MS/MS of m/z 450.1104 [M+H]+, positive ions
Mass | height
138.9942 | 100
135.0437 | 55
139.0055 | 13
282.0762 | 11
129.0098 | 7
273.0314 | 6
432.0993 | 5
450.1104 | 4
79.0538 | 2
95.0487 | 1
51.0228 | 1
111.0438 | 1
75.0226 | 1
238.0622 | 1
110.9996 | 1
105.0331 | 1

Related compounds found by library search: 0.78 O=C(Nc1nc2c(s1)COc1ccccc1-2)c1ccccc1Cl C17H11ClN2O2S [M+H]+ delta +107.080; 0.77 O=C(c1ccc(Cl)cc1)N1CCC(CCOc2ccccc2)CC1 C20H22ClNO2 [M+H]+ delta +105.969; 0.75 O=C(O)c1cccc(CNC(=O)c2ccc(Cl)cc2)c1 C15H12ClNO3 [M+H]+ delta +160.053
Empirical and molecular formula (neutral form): C25H20ClNO5
Major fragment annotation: 432.0993 C25H19ClNO4+, 282.0762 C16H12NO4+, 138.9942 C7H4ClO+, 135.0437 C8H7O2+
SMILES: CC(C(=O)c1ccc(Cl)cc1)C1(O)C(=O)N(Cc2ccc3c(c2)OCO3)c2ccccc21
Substance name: 1-(1,3-benzodioxol-5-ylmethyl)-3-[2-(4-chlorophenyl)-1-methyl-2-oxoethyl]-3-hydroxy-1,3-dihydro-2H-indol-2-one
Instrument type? Orbitrap ID-X
Energy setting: merged NCE 15/20/60
